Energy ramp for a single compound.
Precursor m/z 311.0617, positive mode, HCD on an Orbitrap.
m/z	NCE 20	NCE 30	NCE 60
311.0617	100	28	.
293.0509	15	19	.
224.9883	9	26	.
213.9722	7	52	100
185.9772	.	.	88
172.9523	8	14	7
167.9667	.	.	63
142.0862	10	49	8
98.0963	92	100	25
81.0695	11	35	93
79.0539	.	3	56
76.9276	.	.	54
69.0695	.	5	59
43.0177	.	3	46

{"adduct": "[M+H]+", "fragments": "293.0509 C14H14ClN2OS+, 224.9883 C9H6ClN2OS+, 167.9667 C7H3ClNS+, 142.0862 C7H12NO2+, 98.0963 C6H12N+, 81.0695 C6H9+, 79.0539 C6H7+, 69.0695 C5H9+", "formula": "C14H15ClN2O2S", "smiles": "C(O)C1CCN(C(=O)c2nc3cc(Cl)ccc3s2)CC1"}
